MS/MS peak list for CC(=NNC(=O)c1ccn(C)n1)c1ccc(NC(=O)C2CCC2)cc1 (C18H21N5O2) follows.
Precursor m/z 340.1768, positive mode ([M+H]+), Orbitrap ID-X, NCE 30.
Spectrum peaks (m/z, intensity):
w [0-5%] at m/z 109.0394 134.0599 165.0770.
m [5-30%] at m/z 83.0601 187.0865 258.1242 340.1764.
s [30-100%] at m/z 215.1179.
